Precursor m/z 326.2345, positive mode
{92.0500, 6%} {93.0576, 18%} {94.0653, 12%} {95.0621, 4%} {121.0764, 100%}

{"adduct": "[M+H]+", "candidate_formulas": "C19H27N5 (+1.8 ppm), C18H32ClN3 (-3.9 ppm), C14H33FN3O2P (-6.8 ppm), C13H32ClN5O2 (+8.5 ppm); 13 CHNOPSFCl formulas within 10 ppm", "formula": "C19H27N5", "fragments": "121.0764 C7H9N2+, 94.0653 C6H8N+, 93.0576 C6H7N+", "name": "N-{[(2R,3S)-1-cyclopropyl-2-(1-methyl-1H-pyrazol-5-yl)piperidin-3-yl]methyl}-2-methylpyridin-4-amine", "smiles": "c1cnc(C)cc1NCC1CCCN(C2CC2)C1c1ccnn1C", "instrument": "Bruker timsTOF Pro 2", "collision_energy": "60 eV", "ccs": "179.8"}
